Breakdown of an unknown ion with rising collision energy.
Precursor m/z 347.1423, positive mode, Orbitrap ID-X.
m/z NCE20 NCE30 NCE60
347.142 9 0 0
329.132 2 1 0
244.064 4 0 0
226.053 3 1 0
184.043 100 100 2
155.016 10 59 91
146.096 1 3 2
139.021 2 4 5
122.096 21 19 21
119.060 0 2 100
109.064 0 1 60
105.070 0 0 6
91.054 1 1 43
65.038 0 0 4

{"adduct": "[M+H]+", "fragments": "184.043 C8H10NO2S+, 155.016 C7H7O2S+, 122.096 C8H12N+, 91.054 C7H7+", "formula": "C18H22N2O3S", "smiles": "Cc1ccc(S(=O)(=O)NCCC(=O)Nc2c(C)cccc2C)cc1"}
